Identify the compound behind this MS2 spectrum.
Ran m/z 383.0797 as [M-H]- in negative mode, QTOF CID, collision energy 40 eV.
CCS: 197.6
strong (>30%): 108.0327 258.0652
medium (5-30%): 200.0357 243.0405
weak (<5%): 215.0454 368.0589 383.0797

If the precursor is [M-H]-, then M = 383.0797 + 1.0073 = 384.0870 Da.
Entry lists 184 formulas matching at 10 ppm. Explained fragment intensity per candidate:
C18H13FN4O5 -0.1 ppm, 100%
C15H18Cl2N6O2 +0.4 ppm, 100%
C20H17ClN2O4 -1.8 ppm, 100%
Equal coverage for C20H17ClN2O4 and C18H13FN4O5 in the MS/MS; the formula we report is C20H17ClN2O4 (-1.8 ppm, RDBE 13).
The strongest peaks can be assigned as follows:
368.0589 C19H13ClN2O4-, loss of a methyl radical (CH3)
258.0652 C13H10N2O4-, loss of C7H6Cl
243.0405 C12H7N2O4-, loss of C8H9Cl
108.0327 C5H4N2O-, loss of C15H12ClO3
This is N-{1-[(2-chlorophenyl)methyl]-6-oxo-1,6-dihydropyridin-3-yl}-2-hydroxy-4-methoxybenzamide (C20H17ClN2O4): COc1ccc(C(=O)Nc2ccc(=O)n(Cc3ccccc3Cl)c2)c(O)c1
